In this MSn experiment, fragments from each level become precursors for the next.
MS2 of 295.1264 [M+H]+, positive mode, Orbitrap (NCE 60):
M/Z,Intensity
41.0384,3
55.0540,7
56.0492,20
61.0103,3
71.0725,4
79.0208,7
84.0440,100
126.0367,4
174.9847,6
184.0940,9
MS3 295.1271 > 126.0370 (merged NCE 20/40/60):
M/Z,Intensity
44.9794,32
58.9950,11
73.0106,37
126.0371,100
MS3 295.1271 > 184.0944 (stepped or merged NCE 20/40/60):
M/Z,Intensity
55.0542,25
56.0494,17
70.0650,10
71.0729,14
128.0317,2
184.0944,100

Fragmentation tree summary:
C12H18F3N2O3+ -(C5H5NO2)-> C7H13F3NO+
{"formula": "C12H17F3N2O3", "smiles": "N1(C(=O)C2CCC(=O)N2)CC(C(F)(F)F)OC(C)(C)C1"}
